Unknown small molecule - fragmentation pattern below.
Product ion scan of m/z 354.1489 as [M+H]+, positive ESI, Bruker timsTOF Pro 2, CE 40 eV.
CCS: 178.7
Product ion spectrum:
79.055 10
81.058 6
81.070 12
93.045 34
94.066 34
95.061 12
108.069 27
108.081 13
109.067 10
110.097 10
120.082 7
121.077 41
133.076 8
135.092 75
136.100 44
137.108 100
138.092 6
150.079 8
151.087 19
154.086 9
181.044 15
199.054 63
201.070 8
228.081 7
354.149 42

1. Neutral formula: C16H23N3O4S
2. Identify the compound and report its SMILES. Cn1nc2c(c1S(=O)(=O)N1CC(C(=O)O)C(C3CC3)C1)CCCC2
